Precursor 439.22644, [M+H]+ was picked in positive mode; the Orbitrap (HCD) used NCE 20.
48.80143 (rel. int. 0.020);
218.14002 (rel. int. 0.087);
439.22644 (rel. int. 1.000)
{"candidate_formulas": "C30H30O3 (-0.8 ppm), C15H34N8O3S2 (-0.8 ppm), C12H32F2N8O5S (+1.6 ppm), C23H30N6OS (-2.3 ppm), C23H27FN6O2 (+2.8 ppm); 63 CHNOPSFCl formulas within 5 ppm", "formula": "C23H30N6OS", "fragments": "218.14002 C11H16N5+", "smiles": "C1CCC(C(=O)NCCn2ncc3c(N4CCCCCC4)ncnc32)(c2cccs2)C1"}
